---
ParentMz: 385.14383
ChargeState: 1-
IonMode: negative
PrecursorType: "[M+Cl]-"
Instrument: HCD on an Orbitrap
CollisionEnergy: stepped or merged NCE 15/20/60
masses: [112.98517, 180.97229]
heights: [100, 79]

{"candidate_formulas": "C20H22N4O2 (+0.4 ppm), C13H27F4N2O2P (-0.6 ppm), C13H19FN10O (+4.8 ppm); 25 CHNOPSFCl formulas within 5 ppm", "formula": "C20H22N4O2", "precursor_ion": "C20H22ClN4O2-"}
